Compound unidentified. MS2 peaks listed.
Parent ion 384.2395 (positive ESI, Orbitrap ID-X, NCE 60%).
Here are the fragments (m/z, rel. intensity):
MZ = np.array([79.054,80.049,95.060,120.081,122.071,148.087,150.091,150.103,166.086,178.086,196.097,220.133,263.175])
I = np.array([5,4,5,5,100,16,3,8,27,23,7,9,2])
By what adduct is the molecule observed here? [M+H]+. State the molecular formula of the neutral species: C21H29N5O2. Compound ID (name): Tandospirone. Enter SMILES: O=C1C2C3CCC(C3)C2C(=O)N1CCCCN1CCN(c2ncccn2)CC1.
